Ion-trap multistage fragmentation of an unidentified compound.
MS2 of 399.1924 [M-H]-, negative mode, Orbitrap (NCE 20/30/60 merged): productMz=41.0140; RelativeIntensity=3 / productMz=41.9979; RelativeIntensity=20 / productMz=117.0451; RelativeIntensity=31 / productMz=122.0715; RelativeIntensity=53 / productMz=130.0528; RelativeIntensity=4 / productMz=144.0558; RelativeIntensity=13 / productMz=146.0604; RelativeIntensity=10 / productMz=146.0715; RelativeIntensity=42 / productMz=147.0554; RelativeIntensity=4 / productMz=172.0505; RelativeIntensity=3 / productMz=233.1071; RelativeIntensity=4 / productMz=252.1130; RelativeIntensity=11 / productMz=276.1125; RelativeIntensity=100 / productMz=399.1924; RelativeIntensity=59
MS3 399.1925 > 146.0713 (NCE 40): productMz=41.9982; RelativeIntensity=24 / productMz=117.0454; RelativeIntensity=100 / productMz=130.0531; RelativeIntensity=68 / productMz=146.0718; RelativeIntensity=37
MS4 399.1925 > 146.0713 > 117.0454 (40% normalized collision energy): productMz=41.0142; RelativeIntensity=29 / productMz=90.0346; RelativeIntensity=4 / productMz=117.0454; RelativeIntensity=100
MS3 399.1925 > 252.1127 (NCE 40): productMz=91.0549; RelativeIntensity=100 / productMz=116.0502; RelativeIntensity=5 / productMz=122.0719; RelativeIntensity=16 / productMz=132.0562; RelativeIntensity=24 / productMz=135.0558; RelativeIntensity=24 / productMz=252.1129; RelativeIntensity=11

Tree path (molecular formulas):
C23H23N6O- -(C15H15N3O)-> C8H8N3- -(CH3N)-> C7H5N2-
1. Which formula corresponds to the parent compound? C23H24N6O
2. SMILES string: Cc1cc(C)nc(NC(Cc2ccccc2)C(=O)NCc2nc3ccccc3[nH]2)n1
